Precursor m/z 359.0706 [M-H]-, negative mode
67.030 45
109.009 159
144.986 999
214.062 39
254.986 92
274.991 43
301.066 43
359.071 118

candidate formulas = C20H21ClS2 (+1.5 ppm), C17H14ClFN4O2 (-2.9 ppm), C8H16F4N2O9 (-3.7 ppm), C19H17ClO5 (+4.0 ppm), C18H17O6P (+4.4 ppm); 72 CHNOPSFCl formulas within 5 ppm
formula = C17H14ClFN4O2
fragments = 214.062 C11H8N3O2-; 109.009 C6H2FO-; 67.030 C3H3N2-
groups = amide; benzene ring; pyridine; imidazole; aryl fluoride; aryl chloride
smiles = O=C(COc1ccc(F)cc1Cl)NCc1ccc(-n2ccnc2)nc1
instrument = Orbitrap ID-X
collision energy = NCE 15/20/30/60 merged
